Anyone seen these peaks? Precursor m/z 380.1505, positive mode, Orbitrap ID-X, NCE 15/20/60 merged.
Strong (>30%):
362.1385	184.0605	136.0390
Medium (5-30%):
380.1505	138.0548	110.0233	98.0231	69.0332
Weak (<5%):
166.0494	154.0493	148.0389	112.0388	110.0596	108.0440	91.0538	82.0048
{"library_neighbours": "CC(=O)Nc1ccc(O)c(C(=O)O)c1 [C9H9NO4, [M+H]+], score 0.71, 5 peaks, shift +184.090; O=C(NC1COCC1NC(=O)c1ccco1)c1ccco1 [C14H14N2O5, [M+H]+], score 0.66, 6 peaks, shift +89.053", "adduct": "[M+H]+", "candidate_formulas": "C23H17N5O (-0.2 ppm), C14H23ClFN5O4 (+2.5 ppm), C22H21NO5 (+3.3 ppm); 46 CHNOPSFCl formulas within 5 ppm", "formula": "C22H21NO5", "precursor_ion": "C22H22NO5+", "fragments": "362.1385 C22H20NO4+; 184.0605 C8H10NO4+; 154.0493 C7H8NO3+; 138.0548 C7H8NO2+; 136.0390 C7H6NO2+; 110.0233 C5H4NO2+; 98.0231 C4H4NO2+; 69.0332 C4H5O+", "smiles": "c12ccccc1C1c3ccccc3C2C2C(=O)N(C(CO)(CO)CO)C(=O)C12", "name": "13-[2-hydroxy-1,1-bis(hydroxymethyl)ethyl]-9,10-dihydro-9,10-[3,4]pyrrolidinoanthracene-12,14-dione"}
